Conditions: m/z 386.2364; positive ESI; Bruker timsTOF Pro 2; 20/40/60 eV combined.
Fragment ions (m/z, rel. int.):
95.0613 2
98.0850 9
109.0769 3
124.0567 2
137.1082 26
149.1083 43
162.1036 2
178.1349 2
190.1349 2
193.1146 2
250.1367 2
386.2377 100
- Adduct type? [M+H]+
- Precursor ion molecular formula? C21H29FN5O+
- Fragment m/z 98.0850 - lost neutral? C16H19FN3O
- Candidate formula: C21H28FN5O
- What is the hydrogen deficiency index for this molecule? 10
- Functional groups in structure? amide; tertiary amine; benzene ring; piperazine; imidazole; aryl fluoride
- Any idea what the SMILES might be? Cc1nc2n(c1CN1CCN(C(C(N)=O)c3ccc(F)cc3)CC1)CCCC2
